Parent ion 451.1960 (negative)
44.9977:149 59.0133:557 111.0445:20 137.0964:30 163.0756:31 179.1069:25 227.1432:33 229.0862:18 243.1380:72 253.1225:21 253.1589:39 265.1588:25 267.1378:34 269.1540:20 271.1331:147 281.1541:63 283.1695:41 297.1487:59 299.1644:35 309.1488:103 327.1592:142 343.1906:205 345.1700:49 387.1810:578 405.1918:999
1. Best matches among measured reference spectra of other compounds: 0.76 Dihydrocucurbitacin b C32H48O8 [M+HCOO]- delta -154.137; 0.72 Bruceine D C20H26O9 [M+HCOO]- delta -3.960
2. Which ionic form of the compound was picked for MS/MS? [M+HCOO]-
3. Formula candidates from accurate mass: C24H24F2N4 (+2.2 ppm), C20H32F2O4S (-2.8 ppm), C22H30O7 (-3.3 ppm); 49 CHNOPSFCl formulas within 5 ppm
4. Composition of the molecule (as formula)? C22H30O7
5. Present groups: ester; ketone; alcohol
6. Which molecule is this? Lasiokaurin
7. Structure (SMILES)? OC1C2C(C)(C)CCC(OC(C)=O)C23COC1(O)C12C(=O)C(=C)C(CCC31)C2O
8. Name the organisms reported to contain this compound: Isodon longitubus, Isodon rugosus, Isodon rubescens, Isodon serra and others
9. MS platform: Orbitrap ID-X
10. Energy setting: NCE 15/20/60 merged
